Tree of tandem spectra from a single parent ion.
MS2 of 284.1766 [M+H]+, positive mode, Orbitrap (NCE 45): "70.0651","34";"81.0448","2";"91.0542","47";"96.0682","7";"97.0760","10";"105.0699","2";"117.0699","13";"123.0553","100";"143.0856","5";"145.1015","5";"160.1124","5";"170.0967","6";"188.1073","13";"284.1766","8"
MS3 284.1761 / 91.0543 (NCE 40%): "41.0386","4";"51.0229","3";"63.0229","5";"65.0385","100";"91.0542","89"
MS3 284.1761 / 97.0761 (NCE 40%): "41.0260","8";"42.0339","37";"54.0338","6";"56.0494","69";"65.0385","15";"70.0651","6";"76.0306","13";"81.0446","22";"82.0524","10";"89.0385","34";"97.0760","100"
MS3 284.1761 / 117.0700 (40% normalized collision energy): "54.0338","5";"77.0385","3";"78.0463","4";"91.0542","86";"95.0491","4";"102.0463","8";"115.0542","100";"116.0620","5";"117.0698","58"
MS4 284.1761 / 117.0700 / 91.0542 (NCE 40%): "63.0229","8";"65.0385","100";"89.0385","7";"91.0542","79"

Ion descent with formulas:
C17H22N3O+, minus C10H15N3O gives C7H7+
C17H22N3O+, minus C12H13NO gives C5H9N2+
C17H22N3O+, minus C8H13N3O gives C9H9+, minus C2H2 gives C7H7+
formula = C17H21N3O
smiles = Cc1cc(C(=O)N2CCCC2Cc2ccccc2)n(C)n1
